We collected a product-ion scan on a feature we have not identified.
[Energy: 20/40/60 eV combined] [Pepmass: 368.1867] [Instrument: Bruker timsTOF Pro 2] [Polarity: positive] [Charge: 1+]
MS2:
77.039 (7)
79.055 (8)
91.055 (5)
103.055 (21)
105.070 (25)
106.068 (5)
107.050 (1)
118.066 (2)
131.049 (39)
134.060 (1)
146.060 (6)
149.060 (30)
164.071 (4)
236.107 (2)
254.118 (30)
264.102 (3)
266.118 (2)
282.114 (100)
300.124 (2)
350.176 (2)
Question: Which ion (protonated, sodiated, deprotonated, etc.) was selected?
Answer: [M+H]+
Question: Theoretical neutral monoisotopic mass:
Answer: 367.1784
Question: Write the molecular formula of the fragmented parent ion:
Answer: C22H26NO4+
Question: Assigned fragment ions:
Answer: 282.114 C17H16NO3+; 254.118 C16H16NO2+; 131.049 C9H7O+
Question: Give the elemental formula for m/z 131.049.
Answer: C9H7O+
Question: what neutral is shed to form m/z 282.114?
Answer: C5H10O
Question: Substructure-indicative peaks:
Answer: 91.055 = benzyl/tropylium, 77.039 = phenyl
Question: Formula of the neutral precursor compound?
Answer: C22H25NO4
Question: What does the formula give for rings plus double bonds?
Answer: 11
Question: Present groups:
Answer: carboxylic acid; amide; benzene ring
Question: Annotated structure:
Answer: O=C(O)c1cccc(CCNC(=O)C(OC2CCCC2)c2ccccc2)c1
